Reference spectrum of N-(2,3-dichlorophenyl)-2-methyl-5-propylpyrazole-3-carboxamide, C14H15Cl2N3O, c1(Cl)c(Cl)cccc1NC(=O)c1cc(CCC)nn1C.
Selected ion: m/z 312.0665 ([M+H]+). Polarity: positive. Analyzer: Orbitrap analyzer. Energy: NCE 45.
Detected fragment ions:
strong (>30%): 83.0603 [C4H7N2+] 125.1073 [C7H13N2+] 151.0866 [C8H11N2O+] 159.9715 [C6H4Cl2N+]
medium (5-30%): 187.9665 [C7H4Cl2NO+] 312.0667 [C14H16Cl2N3O+]
weak (<5%): 96.0681 [C5H8N2+] 280.0406 [C13H12Cl2N3+]
